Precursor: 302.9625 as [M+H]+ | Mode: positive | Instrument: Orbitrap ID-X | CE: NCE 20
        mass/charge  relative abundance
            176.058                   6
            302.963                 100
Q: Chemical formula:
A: C9H7IN2O2
Q: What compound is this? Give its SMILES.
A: n12cc(C(=O)OC)ccc1ncc2I
